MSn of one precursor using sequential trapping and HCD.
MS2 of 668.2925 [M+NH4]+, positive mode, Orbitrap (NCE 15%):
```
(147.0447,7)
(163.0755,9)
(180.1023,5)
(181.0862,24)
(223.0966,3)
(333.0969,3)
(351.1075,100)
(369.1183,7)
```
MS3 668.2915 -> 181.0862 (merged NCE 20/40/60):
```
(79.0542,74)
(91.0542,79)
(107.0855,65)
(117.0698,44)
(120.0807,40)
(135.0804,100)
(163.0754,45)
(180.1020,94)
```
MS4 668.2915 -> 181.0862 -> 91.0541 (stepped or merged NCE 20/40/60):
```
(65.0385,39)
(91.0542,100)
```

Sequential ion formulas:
C32H46NO14+ -(C22H33NO11)-> C10H13O3+ -(C3H6O3)-> C7H7+
{"formula": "C32H42O14", "class": "Prenol lipids / Terpene glycosides", "smiles": "CC(=O)OCC1(O)CCC2C(COC3OC(CO)C(O)C(O)C3OC(=O)C=Cc3ccc(O)cc3)=COC(OC(=O)CC(C)C)C21"}
